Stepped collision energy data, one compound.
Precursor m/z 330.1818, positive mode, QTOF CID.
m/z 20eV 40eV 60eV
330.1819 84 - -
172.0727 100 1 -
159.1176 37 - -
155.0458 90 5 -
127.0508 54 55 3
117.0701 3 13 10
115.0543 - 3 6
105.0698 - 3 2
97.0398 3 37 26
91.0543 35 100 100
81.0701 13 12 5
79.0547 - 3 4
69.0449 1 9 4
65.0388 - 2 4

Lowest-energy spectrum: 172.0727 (C6H10N3O3+) on top. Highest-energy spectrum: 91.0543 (C7H7+) on top.
ADDUCT: [M+H]+
FRAGMENTS: 172.0727 C6H10N3O3+, 159.1176 C12H15+, 155.0458 C6H7N2O3+, 127.0508 C5H7N2O2+, 117.0701 C9H9+, 97.0398 C4H5N2O+, 91.0543 C7H7+, 81.0701 C6H9+
FORMULA: C18H23N3O3
SMILES: Cc1noc(COCC(=O)NC2CCC(c3ccccc3)CC2)n1
